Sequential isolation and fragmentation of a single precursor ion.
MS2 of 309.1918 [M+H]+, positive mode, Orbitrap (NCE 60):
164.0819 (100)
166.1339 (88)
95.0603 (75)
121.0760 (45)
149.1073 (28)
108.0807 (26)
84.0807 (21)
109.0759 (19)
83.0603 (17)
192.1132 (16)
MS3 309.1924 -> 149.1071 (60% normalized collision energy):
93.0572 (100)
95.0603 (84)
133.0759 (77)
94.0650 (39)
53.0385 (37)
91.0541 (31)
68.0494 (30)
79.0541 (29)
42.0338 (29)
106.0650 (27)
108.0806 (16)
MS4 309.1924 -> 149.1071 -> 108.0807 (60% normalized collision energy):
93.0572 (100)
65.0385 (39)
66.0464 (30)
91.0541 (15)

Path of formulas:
C15H25N4O3+ -(C6H12N2O3)-> C9H13N2+ -(C2H3N)-> C7H10N+
formula	C15H24N4O3
smiles	Cn1cncc1C1CCN(C(=O)NCC2COCCO2)CC1
